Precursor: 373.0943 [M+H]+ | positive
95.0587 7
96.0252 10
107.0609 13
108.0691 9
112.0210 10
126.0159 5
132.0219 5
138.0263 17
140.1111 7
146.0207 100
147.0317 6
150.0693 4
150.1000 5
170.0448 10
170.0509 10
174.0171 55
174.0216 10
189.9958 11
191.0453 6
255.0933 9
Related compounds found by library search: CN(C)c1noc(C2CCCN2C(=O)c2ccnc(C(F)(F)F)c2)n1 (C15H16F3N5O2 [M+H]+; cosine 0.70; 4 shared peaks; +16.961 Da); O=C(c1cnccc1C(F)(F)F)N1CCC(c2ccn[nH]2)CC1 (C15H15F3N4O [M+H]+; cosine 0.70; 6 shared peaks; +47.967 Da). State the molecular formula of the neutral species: C15H15F3N4O2S. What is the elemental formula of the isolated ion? C15H16F3N4O2S+. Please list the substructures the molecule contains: amide, pyridine, pyrazole, trifluoromethyl. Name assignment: 3-(1-methyl-1H-pyrazol-4-yl)-4-[6-(trifluoromethyl)pyridine-3-carbonyl]-1lambda4-thiomorpholin-1-one. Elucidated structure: Cn1cc(C2CS(=O)CCN2C(=O)c2ccc(C(F)(F)F)nc2)cn1. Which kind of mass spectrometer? Bruker timsTOF Pro 2. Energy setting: 60 eV. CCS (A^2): 192.8.
